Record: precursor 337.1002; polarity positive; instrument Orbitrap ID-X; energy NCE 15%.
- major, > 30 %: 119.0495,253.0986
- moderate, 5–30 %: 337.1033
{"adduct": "[M+H]+", "candidate_formulas": "C19H16N2O2S (-1.0 ppm), C11H20N4O4S2 (+1.0 ppm), C8H16ClF3N6O3 (+1.4 ppm), C11H24Cl2FN2O2P (-2.2 ppm); 44 CHNOPSFCl formulas within 5 ppm", "formula": "C19H16N2O2S", "smiles": "Cc1cccc(C(=O)N2N=C(c3ccco3)CC2c2cccs2)c1"}
